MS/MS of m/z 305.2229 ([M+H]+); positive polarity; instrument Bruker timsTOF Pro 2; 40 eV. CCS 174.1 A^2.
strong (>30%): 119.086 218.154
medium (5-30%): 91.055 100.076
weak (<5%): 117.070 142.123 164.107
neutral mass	304.2151
diagnostic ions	100.076 = methylene-morpholinium, 91.055 = benzyl/tropylium
formula	C18H28N2O2
rdbe	6
smiles	CCc1ccc(CC(=O)NC(C)CCN2CCOCC2)cc1
name	2-(4-ethylphenyl)-N-[4-(morpholin-4-yl)butan-2-yl]acetamide
